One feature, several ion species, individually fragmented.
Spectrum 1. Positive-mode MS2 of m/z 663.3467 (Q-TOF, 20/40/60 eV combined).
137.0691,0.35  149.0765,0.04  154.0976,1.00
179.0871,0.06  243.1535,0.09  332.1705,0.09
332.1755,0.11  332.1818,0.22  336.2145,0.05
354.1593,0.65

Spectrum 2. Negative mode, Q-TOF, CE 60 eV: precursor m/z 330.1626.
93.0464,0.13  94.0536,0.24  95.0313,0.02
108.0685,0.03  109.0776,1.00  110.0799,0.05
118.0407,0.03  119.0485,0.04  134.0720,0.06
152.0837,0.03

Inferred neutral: 331.1697 from 663.3467 as [2M+H]+; 331.1699 from 330.1626 as [M-H]-
What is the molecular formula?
C18H22FN3O2
For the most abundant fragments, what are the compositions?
from the [M-H]- precursor, 134.0720 C7H8N3-, 109.0776 C6H9N2-, 94.0536 C5H6N2-, 93.0464 C5H5N2-
SMILES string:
CC(C)c1nc(C(=O)NC2(c3ccc(F)cc3)CCOCC2)c[nH]1
Name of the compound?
N-[4-(4-fluorophenyl)oxan-4-yl]-2-(propan-2-yl)-1H-imidazole-4-carboxamide
